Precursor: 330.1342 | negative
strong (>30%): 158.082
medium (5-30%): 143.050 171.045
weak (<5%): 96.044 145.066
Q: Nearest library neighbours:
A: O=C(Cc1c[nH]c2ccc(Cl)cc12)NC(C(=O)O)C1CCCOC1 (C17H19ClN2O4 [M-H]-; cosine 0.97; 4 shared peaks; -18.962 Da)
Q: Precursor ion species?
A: [M-H]-
Q: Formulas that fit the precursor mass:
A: C18H21NO5 (-1.5 ppm), C9H23FN5O5P (-1.8 ppm), C11H21N7O3S (-3.6 ppm), C13H27ClFNO3S (+9.2 ppm), C8H20ClF2N9O (-9.9 ppm); 47 CHNOPSFCl formulas within 10 ppm
Q: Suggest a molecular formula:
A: C18H21NO5
Q: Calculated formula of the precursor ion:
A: C18H20NO5-
Q: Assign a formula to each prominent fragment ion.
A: 171.045 C11H7O2-; 158.082 C7H12NO3-; 145.066 C10H9O-; 143.050 C10H7O-
Q: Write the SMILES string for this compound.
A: CC(C(=O)N(CC(=O)O)C1CCOCC1)c1cc2ccccc2o1
Q: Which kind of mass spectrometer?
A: Bruker timsTOF Pro 2
Q: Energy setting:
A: 40 eV
Q: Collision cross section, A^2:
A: 198.3
